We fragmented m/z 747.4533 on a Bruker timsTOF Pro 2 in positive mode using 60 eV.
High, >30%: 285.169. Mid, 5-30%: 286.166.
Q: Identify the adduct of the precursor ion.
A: [2M+Na]+
Q: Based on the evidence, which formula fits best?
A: C19H30N4O3
Q: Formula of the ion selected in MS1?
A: C38H60N8NaO6+
Q: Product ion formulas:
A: 285.169 C14H22N4NaO+
Q: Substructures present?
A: amide; carbamate; pyridine; pyrrolidine
Q: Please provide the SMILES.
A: CC(C)C(NC(=O)OC(C)(C)C)C(=O)Nc1ccc(N2CCCC2)cn1
